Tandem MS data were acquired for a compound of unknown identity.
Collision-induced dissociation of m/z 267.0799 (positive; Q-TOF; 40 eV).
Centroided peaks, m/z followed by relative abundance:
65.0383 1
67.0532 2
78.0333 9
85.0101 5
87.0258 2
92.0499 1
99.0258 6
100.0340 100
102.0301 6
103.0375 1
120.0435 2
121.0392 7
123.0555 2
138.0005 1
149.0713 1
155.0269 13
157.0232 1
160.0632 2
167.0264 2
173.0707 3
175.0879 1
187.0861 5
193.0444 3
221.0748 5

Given [M+H]+, one obtains M = 267.0799 - 1.0073 = 266.0726 Da.
With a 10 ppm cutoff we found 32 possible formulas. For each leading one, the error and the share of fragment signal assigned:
C12H14N2O3S +0.4 ppm, 99%
C9H15FN2O4S -3.9 ppm, 91%
C10H11FN6S -8.9 ppm, 92%
C12H14N2O3S explains m/z 193.0444 as C9H9N2OS+, a fragment for which C10H11FN6S has no subformula.
Fragment-based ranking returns C12H14N2O3S; error = +0.4 ppm, RDBE = 7.
Sub-formulas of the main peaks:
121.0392 C6H5N2O+, loss of C6H10O2S
100.0340 C5H8S+, loss of C7H7N2O3
99.0258 C5H7S+, loss of C7H8N2O3
85.0101 C4H5S+, loss of C8H10N2O3
78.0333 C5H4N+, loss of C7H11NO3S
Portions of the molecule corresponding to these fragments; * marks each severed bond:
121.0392 *NC(=O)c1ccc(*)nc1
100.0340 *CC1CCCS1
99.0258 *CC1CCCS1
85.0101 *C1CCCS1
Conclusion: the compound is O=C(NCC1CCCS1)c1ccc(C(=O)O)nc1, formula C12H14N2O3S.
